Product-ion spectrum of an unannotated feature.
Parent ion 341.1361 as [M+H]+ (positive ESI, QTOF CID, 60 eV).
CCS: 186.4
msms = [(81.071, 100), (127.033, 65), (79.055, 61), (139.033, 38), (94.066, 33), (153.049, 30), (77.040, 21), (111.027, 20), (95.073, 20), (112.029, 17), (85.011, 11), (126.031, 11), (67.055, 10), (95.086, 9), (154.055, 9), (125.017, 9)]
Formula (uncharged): C16H24N2O2S2. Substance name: 3-{2-[({spiro[2.5]octan-6-yl}methyl)amino]-1,3-thiazol-4-yl}-1lambda6-thiolane-1,1-dione. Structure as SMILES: O=S1(=O)CCC(c2csc(NCC3CCC4(CC3)CC4)n2)C1.
